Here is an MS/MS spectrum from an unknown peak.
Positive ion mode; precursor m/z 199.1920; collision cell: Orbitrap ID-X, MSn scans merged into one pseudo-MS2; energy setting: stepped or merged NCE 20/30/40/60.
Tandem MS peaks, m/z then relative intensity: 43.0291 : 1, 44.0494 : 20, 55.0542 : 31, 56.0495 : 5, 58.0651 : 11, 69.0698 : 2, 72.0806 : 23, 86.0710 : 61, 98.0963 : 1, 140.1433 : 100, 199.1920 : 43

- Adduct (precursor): [M+H]+
- what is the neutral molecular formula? C10H22N4
- Assigned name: guanethidine sulfate
- Give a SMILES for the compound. NC(N)=NCCN1CCCCCCC1
